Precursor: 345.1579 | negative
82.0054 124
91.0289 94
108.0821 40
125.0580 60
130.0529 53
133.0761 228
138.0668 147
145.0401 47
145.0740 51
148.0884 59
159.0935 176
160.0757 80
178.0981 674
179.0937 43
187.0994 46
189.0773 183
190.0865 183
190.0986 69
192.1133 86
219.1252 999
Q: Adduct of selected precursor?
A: [M-H]-
Q: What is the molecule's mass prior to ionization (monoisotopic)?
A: 346.1641
Q: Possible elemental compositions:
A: C10H19F5N8 (-0.3 ppm), C12H25F3N4O2S (+0.4 ppm), C10H28ClN6O3P (+0.8 ppm), C17H22N4O4 (+3.1 ppm), C13H28ClFN2O5 (-5.5 ppm); 54 CHNOPSFCl formulas within 10 ppm
Q: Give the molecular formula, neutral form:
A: C17H22N4O4
Q: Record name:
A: 5-[(3R,4R)-4-cyclopropyl-1-(5-methoxyfuran-2-carbonyl)pyrrolidin-3-yl]-3-(methoxymethyl)-1H-1,2,4-triazole
Q: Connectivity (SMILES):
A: COCc1n[nH]c(C2CN(C(=O)c3ccc(OC)o3)CC2C2CC2)n1
Q: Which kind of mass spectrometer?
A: Bruker timsTOF Pro 2
Q: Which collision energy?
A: 60 eV
Q: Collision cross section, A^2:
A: 206.8
